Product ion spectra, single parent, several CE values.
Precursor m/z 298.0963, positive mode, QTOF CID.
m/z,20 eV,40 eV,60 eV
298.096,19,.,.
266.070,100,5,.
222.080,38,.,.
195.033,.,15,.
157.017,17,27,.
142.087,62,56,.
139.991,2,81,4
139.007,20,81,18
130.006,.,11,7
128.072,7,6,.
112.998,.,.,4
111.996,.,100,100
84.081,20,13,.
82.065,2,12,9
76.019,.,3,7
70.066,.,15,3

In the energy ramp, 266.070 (C12H13ClN3O2+) starts as the base peak and 111.996 (C5H3ClN+) ends as it.
adduct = [M+H]+
fragments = 266.070 C12H13ClN3O2+, 222.080 C11H13ClN3+, 195.033 C9H8ClN2O+, 157.017 C6H6ClN2O+, 142.087 C7H12NO2+, 139.991 C6H3ClNO+, 139.007 C6H4ClN2+, 111.996 C5H3ClN+
formula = C13H16ClN3O3
smiles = COC(=O)N1CCC(NC(=O)c2cc(Cl)ccn2)CC1
name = methyl 4-(4-chloropyridine-2-amido)piperidine-1-carboxylate
